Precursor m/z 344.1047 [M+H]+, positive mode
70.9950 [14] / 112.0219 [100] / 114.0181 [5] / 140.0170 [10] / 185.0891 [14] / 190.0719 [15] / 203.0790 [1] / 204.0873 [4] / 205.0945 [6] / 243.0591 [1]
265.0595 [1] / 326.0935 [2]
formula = C15H16F3N3OS
fragments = 205.0945 C9H12F3N2+; 140.0170 C6H6NOS+; 112.0219 C5H6NS+
smiles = Cc1nc(CC(=O)Nc2ccc(N(C)C)cc2C(F)(F)F)cs1
instrument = Bruker timsTOF Pro 2
collision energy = 40 eV
ccs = 177.4
